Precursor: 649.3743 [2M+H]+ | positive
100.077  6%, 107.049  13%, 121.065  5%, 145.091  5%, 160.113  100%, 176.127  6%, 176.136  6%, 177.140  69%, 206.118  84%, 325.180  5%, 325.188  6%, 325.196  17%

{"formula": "C20H24N2O2", "fragments": "206.118 C12H16NO2+, 177.140 C11H17N2+, 160.113 C11H14N+", "groups": "amide; phenol; aniline nitrogen; benzene ring", "smiles": "N1(C(=O)CCc2ccc(O)cc2)Cc2ccccc2N(C)CC1C", "instrument": "Bruker timsTOF Pro 2", "collision_energy": "60 eV", "ccs": "250.4"}
